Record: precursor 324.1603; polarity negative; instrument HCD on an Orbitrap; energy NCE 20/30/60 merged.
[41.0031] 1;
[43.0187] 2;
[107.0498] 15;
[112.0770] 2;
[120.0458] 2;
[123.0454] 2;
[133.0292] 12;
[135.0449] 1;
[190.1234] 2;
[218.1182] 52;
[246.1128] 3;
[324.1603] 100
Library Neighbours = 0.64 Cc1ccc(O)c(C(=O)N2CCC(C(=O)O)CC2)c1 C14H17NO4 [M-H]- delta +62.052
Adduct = [M-H]-
Neutral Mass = 325.1678
Candidate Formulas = C20H23NO3 (-0.7 ppm), C12H27N3O5S (+1.3 ppm), C17H24FNO4 (-4.2 ppm); 16 CHNOPSFCl formulas within 5 ppm
Formula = C20H23NO3
Smiles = O=C(Cc1ccc(O)cc1)N1CCCC1CC(O)c1ccccc1
